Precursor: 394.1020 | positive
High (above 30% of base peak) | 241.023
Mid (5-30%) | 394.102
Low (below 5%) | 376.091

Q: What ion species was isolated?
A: [M+H]+
Q: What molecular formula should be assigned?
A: C18H14F3N3O4
Q: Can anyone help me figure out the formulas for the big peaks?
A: 241.023 C10H4F3N2O2+
Q: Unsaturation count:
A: 12
Q: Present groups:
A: amide; methoxy; benzene ring; trifluoromethyl
Q: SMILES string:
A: COc1ccc(OC)c(NC(=O)c2ccc(-c3noc(C(F)(F)F)n3)cc2)c1
Q: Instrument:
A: Bruker timsTOF Pro 2
Q: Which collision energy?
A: 20 eV
Q: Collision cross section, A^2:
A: 190.6
